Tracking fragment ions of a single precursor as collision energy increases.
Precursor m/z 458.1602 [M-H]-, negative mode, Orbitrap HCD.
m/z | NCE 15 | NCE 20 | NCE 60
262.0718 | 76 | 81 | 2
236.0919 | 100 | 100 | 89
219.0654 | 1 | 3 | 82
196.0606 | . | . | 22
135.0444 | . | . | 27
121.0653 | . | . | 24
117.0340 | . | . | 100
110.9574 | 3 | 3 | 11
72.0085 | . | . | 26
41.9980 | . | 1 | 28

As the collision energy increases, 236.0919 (C12H14NO4-) gives way to 117.0340 (C8H5O-) as the dominant ion.
Fragments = 262.0718 C13H12NO5-; 236.0919 C12H14NO4-; 219.0654 C12H11O4-; 196.0606 C9H10NO4-; 135.0444 C8H7O2-; 121.0653 C8H9O-; 117.0340 C8H5O-; 72.0085 C2H2NO2-
Formula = C27H25NO6
Name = Fmoc-DOPA(acetonide)-OH
Smiles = c12ccccc1C(COC(=O)NC(Cc1ccc3c(c1)OC(C)(C)O3)C(=O)O)c1ccccc1-2
